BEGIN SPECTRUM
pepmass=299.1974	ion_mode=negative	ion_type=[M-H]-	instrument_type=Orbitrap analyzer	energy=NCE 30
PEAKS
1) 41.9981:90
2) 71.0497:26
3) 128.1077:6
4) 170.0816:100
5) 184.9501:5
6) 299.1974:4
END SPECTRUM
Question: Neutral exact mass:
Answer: 300.2049
Question: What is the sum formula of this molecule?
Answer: C15H28N2O4
Question: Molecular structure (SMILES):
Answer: CC(C)C1CN(C(=O)NCCC2(O)CCOCC2)CCO1
